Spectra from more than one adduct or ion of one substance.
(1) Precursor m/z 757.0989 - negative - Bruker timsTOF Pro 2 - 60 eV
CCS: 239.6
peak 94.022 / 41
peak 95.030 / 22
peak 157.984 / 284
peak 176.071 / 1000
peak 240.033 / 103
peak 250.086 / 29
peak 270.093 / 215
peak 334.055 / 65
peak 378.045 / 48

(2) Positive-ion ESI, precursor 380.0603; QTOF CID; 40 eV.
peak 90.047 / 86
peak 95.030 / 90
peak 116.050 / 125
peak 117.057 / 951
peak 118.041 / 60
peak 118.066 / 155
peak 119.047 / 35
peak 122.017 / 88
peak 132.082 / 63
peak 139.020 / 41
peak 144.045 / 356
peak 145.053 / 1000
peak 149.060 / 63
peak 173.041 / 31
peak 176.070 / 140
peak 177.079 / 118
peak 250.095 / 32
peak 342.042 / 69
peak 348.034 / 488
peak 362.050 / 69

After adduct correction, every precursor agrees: 379.0531 from 757.0989 as [2M-H]-; 379.0530 from 380.0603 as [M+H]+.
{"formula": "C17H14FNO6S", "fragments": "from the [M+H]+ precursor, 348.034 C16H11FNO5S+; 177.079 C10H11NO2+; 176.070 C10H10NO2+; 144.045 C9H6NO+; 117.057 C8H7N+", "smiles": "COC(=O)c1ccc2c(c1)CCN2S(=O)(=O)c1cc(C(=O)O)ccc1F"}
